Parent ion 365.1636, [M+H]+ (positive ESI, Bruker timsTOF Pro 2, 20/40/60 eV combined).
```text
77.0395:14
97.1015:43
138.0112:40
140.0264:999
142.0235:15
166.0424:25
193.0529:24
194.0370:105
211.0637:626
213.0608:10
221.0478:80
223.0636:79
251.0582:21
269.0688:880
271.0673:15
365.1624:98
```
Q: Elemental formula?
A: C19H25ClN2O3
Q: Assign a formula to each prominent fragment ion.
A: 269.0688 C12H14ClN2O3+, 211.0637 C10H12ClN2O+, 140.0264 C7H7ClN+
Q: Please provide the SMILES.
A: C(=O)(COC1CCC(C)CC1)NC1CCN(c2ccccc2Cl)C1=O
Q: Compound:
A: N-[1-(2-chlorophenyl)-2-oxopyrrolidin-3-yl]-2-[(4-methylcyclohexyl)oxy]acetamide
